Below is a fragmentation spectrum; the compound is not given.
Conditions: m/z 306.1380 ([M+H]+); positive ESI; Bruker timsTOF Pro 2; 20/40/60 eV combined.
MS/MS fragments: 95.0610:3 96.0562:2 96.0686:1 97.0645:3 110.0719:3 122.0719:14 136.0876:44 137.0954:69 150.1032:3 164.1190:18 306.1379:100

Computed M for [M+H]+: 306.1380 - 1.0073 = 305.1307
27 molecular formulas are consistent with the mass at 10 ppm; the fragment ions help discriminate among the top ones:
C16H20ClN3O +4.0 ppm, 100%
C9H14F3N9 -5.6 ppm, 100%
C19H16FN3 -6.9 ppm, 100%
Fragments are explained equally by C16H20ClN3O and C9H14F3N9; identified formula C16H20ClN3O (+4.0 ppm, RDBE 8).
Peak-by-peak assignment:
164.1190 C9H14N3+, loss of C7H7ClO
137.0954 C9H13O+, loss of C7H8ClN3
136.0876 C7H10N3+, loss of C9H11ClO
122.0719 C6H8N3+, loss of C10H13ClO
The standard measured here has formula C16H20ClN3O and structure c1c(Cl)ccc(OCCCc2nnc3n2CCCC3)c1C.
